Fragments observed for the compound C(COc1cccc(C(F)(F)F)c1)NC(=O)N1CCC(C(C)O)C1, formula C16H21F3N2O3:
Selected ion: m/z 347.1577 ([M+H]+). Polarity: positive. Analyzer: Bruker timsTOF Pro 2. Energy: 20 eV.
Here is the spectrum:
TALL [above 30% of base peak]: [98.097 / 142.087 / 347.158]
MEDIUM [5-30%]: [116.108]
SHORT [below 5%]: [122.097 / 185.129 / 228.047 / 329.147]
Ion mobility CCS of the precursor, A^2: 182.2
